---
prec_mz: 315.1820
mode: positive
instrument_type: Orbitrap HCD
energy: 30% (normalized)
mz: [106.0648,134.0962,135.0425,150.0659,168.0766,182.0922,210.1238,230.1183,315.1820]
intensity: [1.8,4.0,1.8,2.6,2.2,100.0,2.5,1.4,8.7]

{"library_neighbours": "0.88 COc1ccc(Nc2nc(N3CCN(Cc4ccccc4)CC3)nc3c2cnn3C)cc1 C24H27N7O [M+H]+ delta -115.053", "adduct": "[M+H]+", "candidate_formulas": "C17H22N4O2 (+1.4 ppm), C12H25F3N4S (-1.5 ppm), C14H23FN4O3 (-2.2 ppm), C9H26N6O4S (+3.5 ppm), C15H27N2O3P (-3.8 ppm); 14 CHNOPSFCl formulas within 5 ppm", "formula": "C17H22N4O2", "smiles": "COCc1nc(OC)cc(N2CC(C)(C)C2c2cccnc2)n1"}
